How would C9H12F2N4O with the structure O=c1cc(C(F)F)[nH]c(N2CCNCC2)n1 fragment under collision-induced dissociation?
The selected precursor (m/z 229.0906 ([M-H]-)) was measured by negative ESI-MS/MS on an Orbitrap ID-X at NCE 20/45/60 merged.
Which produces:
INTENSE [>30%]: m/z 229.0895
MODERATE [5-30%]: m/z 174.0473	118.0100	50.0029	41.9979
FAINT [<5%]: m/z 186.0475	184.0314	147.0428	134.0350	67.0294	55.0295
